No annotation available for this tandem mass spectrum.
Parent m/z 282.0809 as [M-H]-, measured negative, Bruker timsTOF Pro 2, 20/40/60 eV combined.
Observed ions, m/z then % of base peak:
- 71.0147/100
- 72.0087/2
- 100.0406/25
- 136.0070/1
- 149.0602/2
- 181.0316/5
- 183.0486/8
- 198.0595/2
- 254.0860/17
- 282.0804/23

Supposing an [M-H]- ion, M works out to 282.0809 + 1.0073 = 283.0882 Da.
A 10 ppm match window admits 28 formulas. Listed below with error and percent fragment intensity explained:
C11H11F2N5O2 +0.3 ppm, 100%
C13H17NO4S +1.2 ppm, 100%
C8H18ClN5O2S +4.2 ppm, 100%
C11H16F3NO2S +9.9 ppm, 100%
Coverage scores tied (C13H17NO4S, C11H11F2N5O2); formula set to C13H17NO4S (+1.2 ppm, RDBE 6).
Subformula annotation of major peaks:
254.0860 C12H16NO3S-, loss of carbon monoxide (CO)
183.0486 C9H11O2S-, loss of C4H5NO2
181.0316 C9H9O2S-, loss of C4H7NO2
100.0406 C4H6NO2-, loss of C9H10O2S
71.0147 C3H3O2-, loss of C10H13NO2S
The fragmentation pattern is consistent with C(c1c(C)cccc1C)S(=O)(=O)N1CCC1C(=O)O, formula C13H17NO4S.
